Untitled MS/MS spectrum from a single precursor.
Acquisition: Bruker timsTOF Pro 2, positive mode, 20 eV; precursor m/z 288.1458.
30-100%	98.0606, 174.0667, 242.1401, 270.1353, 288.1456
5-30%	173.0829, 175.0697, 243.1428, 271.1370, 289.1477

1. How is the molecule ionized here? [M+H]+
2. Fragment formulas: 270.1353 C14H16N5O+, 242.1401 C13H16N5+, 174.0667 C9H8N3O+
3. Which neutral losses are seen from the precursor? H2O (water) to 270.1353
4. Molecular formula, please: C14H17N5O2
5. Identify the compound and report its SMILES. CN1CCC(NC(=O)c2cc(-c3ccn(C)c3)[nH]n2)C1=O
